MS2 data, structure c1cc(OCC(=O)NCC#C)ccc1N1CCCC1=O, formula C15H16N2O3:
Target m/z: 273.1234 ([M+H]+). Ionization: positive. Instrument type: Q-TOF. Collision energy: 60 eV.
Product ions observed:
122.0611 | 100 (C7H8NO+) / 117.0569 | 15 (C8H7N+) / 104.0494 | 13 (C7H6N+) / 97.0522 | 10 (C5H7NO+) / 96.0451 | 17 (C5H6NO+) / 94.0421 | 25 (C6H6O+) / 91.0546 | 11 (C7H7+) / 77.0392 | 16 (C6H5+)
CCS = 167.7
